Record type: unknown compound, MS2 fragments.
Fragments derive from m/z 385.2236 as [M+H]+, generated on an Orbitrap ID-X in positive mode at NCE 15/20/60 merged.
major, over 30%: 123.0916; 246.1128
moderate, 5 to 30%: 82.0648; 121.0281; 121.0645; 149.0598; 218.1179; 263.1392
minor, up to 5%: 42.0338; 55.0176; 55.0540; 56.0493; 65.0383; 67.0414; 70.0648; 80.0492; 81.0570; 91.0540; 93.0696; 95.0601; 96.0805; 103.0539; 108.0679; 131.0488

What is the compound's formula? C21H28N4O3
Structure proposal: O=C(NC(C)c1cn(C)nc1C)C1CCCN1C(=O)c1ccccc1OCC
